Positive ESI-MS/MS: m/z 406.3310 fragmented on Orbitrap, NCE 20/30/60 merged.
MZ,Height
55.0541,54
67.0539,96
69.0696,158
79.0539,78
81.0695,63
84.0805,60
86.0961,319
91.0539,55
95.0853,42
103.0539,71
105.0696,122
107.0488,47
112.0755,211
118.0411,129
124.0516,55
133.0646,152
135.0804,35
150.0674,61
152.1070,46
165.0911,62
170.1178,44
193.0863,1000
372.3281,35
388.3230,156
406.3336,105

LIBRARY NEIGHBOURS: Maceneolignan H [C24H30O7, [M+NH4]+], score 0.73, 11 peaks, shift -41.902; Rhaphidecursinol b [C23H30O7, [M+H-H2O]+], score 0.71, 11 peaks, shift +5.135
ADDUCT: [M+H]+
CANDIDATE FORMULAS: C23H45F2NS (-0.9 ppm), C25H43NO3 (-1.4 ppm), C18H40FN7O2 (+2.4 ppm), C18H43N7OS (-3.1 ppm), C22H44FNO4 (-4.2 ppm); 8 CHNOPSFCl formulas within 5 ppm
FORMULA: C25H43NO3
FRAGMENTS: 112.0755 C6H10NO+; 86.0961 C5H12N+; 69.0696 C5H9+
DIAGNOSTIC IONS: 84.0805 = tetrahydropyridinium (piperidine type)
CLASS: Organoheterocyclic compounds > Piperidines > N-acylpiperidines
SMILES: CCCCCC=CC(CCCCCCCC=CC=CC(=O)N1CCCCC1)OO
